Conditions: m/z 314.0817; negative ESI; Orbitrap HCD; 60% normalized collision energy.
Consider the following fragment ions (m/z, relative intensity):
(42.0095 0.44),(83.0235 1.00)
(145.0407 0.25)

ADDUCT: [M-H]-
FORMULA: C15H14ClN5O
SMILES: Clc1ccc(COc2ccc(CNc3nn[nH]n3)cc2)cc1
